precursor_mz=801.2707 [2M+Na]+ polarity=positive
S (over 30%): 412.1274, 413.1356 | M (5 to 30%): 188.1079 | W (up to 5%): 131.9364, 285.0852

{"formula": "C19H23N3O4S", "precursor_ion": "C38H46N6NaO8S2+", "groups": "amide, methoxy, sulfonamide, benzene ring, pyridine, piperidine", "smiles": "COc1cc(CNS(=O)(=O)C2CCCN(C(=O)c3ccccc3)C2)ccn1", "instrument": "Bruker timsTOF Pro 2", "collision_energy": "60 eV", "ccs": "267.9"}
